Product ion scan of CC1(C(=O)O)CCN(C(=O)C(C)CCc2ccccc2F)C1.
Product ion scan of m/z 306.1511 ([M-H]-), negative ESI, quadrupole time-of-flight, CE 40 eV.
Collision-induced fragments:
[72.046 999 (C3H6NO-), 118.066 62 (C8H8N-), 128.073 71 (C6H10NO2-), 140.108 54 (C8H14NO-), 174.093 120 (C11H12NO-)]
Collision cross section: 172.0
